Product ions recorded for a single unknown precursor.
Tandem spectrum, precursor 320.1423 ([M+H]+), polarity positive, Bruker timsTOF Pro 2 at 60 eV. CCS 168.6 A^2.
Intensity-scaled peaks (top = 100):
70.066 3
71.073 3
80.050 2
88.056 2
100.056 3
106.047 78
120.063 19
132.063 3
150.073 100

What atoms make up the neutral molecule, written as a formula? C13H19F2N3O4. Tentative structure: C1COCC(F)(F)CN1Cc1nnc(C2(OC)CCOC2)o1.
